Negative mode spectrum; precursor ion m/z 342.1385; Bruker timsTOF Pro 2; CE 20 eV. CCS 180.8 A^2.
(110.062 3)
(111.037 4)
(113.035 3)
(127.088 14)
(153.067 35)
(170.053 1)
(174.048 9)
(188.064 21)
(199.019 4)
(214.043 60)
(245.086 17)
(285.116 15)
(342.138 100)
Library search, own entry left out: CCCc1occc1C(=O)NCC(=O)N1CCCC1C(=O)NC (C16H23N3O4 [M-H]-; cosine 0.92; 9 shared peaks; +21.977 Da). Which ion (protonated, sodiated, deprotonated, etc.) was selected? [M-H]-. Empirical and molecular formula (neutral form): C14H19F2N5O3. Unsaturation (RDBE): 7. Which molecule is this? 5-(difluoromethyl)-1-methyl-N-{2-[2-(methylcarbamoyl)pyrrolidin-1-yl]-2-oxoethyl}-1H-pyrazole-3-carboxamide. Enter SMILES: CNC(=O)C1CCCN1C(=O)CNC(=O)c1cc(C(F)F)n(C)n1.
